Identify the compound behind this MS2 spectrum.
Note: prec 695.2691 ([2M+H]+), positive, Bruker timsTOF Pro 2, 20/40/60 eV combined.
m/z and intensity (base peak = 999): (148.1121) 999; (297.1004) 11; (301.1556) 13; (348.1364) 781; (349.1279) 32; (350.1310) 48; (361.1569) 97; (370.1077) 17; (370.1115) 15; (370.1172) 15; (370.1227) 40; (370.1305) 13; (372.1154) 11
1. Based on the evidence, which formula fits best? C17H21N3O3S
2. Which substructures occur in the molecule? amide, aniline nitrogen, sulfonamide, benzene ring
3. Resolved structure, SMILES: N(c1cc(C)ccc1C)C(C)C(=O)Nc1cccc(S(N)(=O)=O)c1
